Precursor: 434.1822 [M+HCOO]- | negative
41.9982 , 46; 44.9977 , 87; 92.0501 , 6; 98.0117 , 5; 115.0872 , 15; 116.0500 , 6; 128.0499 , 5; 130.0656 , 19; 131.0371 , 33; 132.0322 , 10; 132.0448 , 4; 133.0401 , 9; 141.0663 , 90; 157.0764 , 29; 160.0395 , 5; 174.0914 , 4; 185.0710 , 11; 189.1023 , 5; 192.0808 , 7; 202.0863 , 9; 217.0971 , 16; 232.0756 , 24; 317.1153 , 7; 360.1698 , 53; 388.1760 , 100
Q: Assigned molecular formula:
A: C22H23N5O2
Q: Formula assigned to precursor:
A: C23H24N5O4-
Q: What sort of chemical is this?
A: Organoheterocyclic compounds > Benzo-1,2,3-triazines
Q: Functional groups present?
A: amide; benzene ring; indole
Q: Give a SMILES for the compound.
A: CC(C)C(C(=O)NCCc1c[nH]c2ccccc12)n1nnc2ccccc2c1=O
Q: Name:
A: EiM07-17983
Q: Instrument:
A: Orbitrap ID-X, MSn scans merged into one pseudo-MS2
Q: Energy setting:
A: NCE 15/20/40/60 merged
